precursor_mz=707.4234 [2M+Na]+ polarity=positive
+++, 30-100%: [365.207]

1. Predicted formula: C18H26N6O
2. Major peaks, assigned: 365.207 C18H26N6NaO+
3. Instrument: Bruker timsTOF Pro 2
4. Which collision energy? 40 eV
5. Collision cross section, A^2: 267.7
